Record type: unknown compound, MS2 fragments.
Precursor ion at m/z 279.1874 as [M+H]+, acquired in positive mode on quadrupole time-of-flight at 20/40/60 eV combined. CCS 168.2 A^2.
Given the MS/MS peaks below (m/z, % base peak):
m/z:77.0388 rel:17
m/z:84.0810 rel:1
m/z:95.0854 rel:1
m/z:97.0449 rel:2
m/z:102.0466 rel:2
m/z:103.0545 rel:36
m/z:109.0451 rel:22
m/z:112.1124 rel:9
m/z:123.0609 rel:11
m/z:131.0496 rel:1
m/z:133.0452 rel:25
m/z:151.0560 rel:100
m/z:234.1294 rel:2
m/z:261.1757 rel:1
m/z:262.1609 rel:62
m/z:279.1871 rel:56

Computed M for [M+H]+: 279.1874 - 1.0073 = 278.1801
Filtering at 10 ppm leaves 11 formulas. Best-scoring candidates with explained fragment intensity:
C18H27Cl 0.0 ppm, 19%
C16H23FN2O +2.5 ppm, 100%
C16H26N2S -5.6 ppm, 23%
C19H22N2 +6.6 ppm, 23%
Flag: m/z 133.0452 has no C19H22N2-derived formula; C16H23FN2O gives C9H6F+.
Record: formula C16H23FN2O; mass accuracy +2.5 ppm; RDBE 6; chosen by fragment support.
Explaining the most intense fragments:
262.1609 C16H21FNO+, loss of ammonia (H3N)
151.0560 C9H8FO+, loss of C7H16N2
133.0452 C9H6F+, loss of C7H18N2O
123.0609 C8H8F+, loss of C8H16N2O
109.0451 C7H6F+, loss of C9H18N2O; fluorobenzyl
103.0545 C8H7+, loss of C8H17FN2O
77.0388 C6H5+, loss of C10H19FN2O; phenyl
The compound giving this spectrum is 2-[1-(2-ethyl-5-fluorobenzoyl)piperidin-2-yl]ethan-1-amine, C16H23FN2O, SMILES CCc1ccc(F)cc1C(=O)N1CCCCC1CCN.
